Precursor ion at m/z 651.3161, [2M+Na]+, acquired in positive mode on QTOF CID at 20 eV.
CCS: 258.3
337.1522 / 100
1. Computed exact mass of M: 314.1630
2. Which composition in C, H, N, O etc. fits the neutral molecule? C18H22N2O3
